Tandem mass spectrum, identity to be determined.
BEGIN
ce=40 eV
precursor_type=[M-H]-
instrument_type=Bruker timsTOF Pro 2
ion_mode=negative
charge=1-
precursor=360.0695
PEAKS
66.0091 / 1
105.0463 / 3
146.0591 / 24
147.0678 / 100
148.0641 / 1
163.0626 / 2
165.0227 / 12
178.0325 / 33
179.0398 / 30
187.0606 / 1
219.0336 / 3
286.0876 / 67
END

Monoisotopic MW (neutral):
361.0764
MS2 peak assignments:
179.0398 C7H7N4S-, 178.0325 C9H8NOS-, 147.0678 C7H7N4-
To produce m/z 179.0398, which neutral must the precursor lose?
C9H8ClNO
Provide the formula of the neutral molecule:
C16H16ClN5OS
Unsaturation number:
11
Resolved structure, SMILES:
Cc1cc(C)n2c(SCC(=O)Nc3ccc(C)c(Cl)c3)nnc2n1
